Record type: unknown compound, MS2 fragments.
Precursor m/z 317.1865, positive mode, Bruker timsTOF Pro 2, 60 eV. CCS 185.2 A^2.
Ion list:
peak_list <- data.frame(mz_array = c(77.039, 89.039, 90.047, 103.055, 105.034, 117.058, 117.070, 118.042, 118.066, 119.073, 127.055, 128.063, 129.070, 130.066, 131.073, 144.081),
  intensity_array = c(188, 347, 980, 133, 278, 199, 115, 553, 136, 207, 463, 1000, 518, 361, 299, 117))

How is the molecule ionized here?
[M+H]+
Anyone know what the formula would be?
C18H24N2O3
What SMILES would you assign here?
CN(Cc1ccc(C(=O)NC2CC2)cc1)C(=O)C1CCOCC1
